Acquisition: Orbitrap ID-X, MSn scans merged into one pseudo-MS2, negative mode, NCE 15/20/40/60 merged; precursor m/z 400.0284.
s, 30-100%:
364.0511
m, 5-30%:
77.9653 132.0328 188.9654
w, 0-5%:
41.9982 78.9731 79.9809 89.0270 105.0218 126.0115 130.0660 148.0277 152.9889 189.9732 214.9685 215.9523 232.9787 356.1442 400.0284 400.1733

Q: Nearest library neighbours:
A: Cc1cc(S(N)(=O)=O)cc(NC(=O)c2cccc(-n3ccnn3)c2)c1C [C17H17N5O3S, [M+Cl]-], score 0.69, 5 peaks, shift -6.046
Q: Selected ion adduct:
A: [M+Cl]-
Q: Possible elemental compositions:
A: C11H17Cl2N7OS (-0.6 ppm), C8H15Cl2F2N7O3 (+2.3 ppm), C16H16ClN3O3S (-3.0 ppm), C11H13F2N5O5S (-4.2 ppm); 66 CHNOPSFCl formulas within 5 ppm
Q: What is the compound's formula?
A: C16H16ClN3O3S
Q: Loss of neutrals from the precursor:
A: ClH (hydrogen chloride) to 364.0511
Q: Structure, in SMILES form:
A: CC1Cc2ccccc2N1NC(=O)c1ccc(Cl)c(S(N)(=O)=O)c1
Q: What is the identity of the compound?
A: Indapamide
